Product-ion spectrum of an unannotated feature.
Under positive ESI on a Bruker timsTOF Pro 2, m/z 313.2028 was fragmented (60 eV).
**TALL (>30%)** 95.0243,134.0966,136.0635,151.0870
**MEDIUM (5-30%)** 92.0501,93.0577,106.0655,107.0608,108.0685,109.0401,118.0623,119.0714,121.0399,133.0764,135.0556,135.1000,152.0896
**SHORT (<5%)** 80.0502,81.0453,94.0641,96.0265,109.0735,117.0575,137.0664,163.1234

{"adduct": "[M+H]+", "formula": "C18H24N4O", "name": "2-[1-(3-tert-butyl-1H-pyrazole-4-carbonyl)piperidin-3-yl]pyridine", "smiles": "c1cccc(C2CCCN(C(=O)c3c[nH]nc3C(C)(C)C)C2)n1"}
